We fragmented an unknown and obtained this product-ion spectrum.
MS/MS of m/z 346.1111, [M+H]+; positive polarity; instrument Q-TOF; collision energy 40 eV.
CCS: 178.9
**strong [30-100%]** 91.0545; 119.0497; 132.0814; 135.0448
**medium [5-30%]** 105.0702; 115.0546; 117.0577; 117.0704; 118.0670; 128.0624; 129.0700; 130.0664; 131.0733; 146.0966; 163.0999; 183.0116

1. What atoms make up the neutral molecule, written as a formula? C18H19NO4S
2. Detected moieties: sulfonamide; benzene ring; morpholine
3. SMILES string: O=S(=O)(c1ccc2c(c1)CCO2)N1CCOC(c2ccccc2)C1
